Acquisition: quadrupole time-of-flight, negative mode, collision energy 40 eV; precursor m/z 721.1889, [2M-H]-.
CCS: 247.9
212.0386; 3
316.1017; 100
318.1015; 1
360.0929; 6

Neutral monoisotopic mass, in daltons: 361.0984
Molecular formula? C18H19NO5S
Give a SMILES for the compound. CC1Cc2cc(S(=O)(=O)NCc3ccccc3CC(=O)O)ccc2O1
